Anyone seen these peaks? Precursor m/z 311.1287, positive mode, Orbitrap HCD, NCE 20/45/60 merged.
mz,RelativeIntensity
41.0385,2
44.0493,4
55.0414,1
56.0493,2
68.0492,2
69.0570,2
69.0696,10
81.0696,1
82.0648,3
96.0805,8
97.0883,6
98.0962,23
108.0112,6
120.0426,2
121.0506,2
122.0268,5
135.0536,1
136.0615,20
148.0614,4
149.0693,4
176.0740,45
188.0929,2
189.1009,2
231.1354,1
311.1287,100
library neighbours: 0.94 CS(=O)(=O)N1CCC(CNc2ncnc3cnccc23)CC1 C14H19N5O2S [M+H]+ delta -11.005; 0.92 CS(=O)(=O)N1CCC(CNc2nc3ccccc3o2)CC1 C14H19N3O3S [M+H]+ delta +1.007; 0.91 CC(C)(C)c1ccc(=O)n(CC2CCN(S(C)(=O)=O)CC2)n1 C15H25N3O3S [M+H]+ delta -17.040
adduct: [M+H]+
formula: C12H18N6O2S
smiles: CS(=O)(=O)N1CCC(CNc2ncnc3[nH]ncc23)CC1
